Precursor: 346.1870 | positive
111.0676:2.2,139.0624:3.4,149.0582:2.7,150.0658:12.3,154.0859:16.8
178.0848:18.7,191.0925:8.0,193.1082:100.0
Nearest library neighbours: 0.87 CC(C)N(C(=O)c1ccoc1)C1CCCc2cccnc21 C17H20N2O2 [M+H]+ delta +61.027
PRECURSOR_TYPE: [M+H]+
Based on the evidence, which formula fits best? C17H23N5O3
Count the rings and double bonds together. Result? 9
Give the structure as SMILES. CN(C)c1nc(C)c(NC(=O)Nc2cc(OC)cc(OC)c2)c(C)n1
Instrument: Orbitrap ID-X
Energy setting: NCE 60
